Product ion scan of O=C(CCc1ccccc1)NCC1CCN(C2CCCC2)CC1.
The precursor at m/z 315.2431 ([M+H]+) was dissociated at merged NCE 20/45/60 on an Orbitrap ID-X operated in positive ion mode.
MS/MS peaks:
{"mz": [69.0697, 91.0540, 98.0962, 105.0696, 115.1228, 166.1589, 230.1540, 247.1805, 315.2431],
 "intensity": [5, 3, 59, 15, 2, 21, 3, 4, 100],
 "label": ["C5H9+", "C7H7+", "C6H12N+", "C8H9+", "C6H15N2+", "C11H20N+", "C15H20NO+", "C15H23N2O+", "C20H31N2O+"]}
